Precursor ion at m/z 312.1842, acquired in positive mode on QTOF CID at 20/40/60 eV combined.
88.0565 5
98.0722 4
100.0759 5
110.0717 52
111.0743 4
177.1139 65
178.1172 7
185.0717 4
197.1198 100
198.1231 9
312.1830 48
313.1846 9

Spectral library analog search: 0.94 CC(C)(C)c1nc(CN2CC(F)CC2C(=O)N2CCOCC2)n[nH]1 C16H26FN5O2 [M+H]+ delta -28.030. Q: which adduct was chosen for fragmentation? [M+H]+. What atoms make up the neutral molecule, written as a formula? C14H22FN5O2. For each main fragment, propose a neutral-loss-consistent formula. 197.1198 C9H14FN4+, 185.0717 C8H10FN2O2+, 177.1139 C9H13N4+, 110.0717 C5H8N3+, 100.0759 C5H10NO+, 98.0722 C4H8N3+, 88.0565 C4H7FN+. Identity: 4-[(2S,4R)-1-[(5-ethyl-1H-1,2,4-triazol-3-yl)methyl]-4-fluoropyrrolidine-2-carbonyl]morpholine. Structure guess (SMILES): CCc1nc(CN2CC(F)CC2C(=O)N2CCOCC2)n[nH]1.
